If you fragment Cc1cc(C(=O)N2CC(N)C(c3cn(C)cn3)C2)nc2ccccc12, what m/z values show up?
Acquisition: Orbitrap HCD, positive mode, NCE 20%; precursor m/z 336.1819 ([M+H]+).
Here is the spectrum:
109.076, 4 (C6H9N2+)
121.076, 4 (C7H9N2+)
150.103, 15 (C8H12N3+)
210.103, 9 (C13H12N3+)
318.171, 2 (C19H20N5+)
319.155, 6 (C19H19N4O+)
336.181, 100 (C19H22N5O+)
